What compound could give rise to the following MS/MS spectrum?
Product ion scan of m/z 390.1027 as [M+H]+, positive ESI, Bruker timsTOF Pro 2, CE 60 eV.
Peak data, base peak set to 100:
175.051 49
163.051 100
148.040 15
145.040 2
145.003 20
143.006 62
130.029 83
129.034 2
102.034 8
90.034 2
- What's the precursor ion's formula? C19H18ClFN3O3+
- Major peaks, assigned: 175.051 C9H7N2O2+; 163.051 C8H7N2O2+; 143.006 C7H5ClF+
- Which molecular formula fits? C19H17ClFN3O3
- What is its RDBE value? 12
- Groups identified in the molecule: amide, benzene ring, aryl fluoride, aryl chloride
- SMILES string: CN(Cc1c(F)cccc1Cl)C(=O)CCn1[nH]c(=O)c2ccccc2c1=O
